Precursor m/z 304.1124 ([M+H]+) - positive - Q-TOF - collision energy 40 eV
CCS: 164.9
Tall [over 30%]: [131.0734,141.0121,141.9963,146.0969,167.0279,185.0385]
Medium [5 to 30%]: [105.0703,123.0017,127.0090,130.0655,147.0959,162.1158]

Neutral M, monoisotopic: 303.1041. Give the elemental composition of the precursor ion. C15H18N3O2S+. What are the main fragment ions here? 167.0279 C7H7N2OS+, 146.0969 C10H12N+, 141.9963 C5H4NO2S+, 141.0121 C5H5N2OS+, 131.0734 C9H9N+. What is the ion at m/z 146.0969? C10H12N+. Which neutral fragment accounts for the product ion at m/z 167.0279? C8H11NO. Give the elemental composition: C15H17N3O2S. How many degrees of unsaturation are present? 9. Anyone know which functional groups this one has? amide; alcohol; aniline nitrogen; benzene ring; thiazole. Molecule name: [4-(1-methyl-2,3,4,5-tetrahydro-1H-1,4-benzodiazepine-4-carbonyl)-1,3-thiazol-2-yl]methanol. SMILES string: CN1CCN(C(=O)c2csc(CO)n2)Cc2ccccc21.
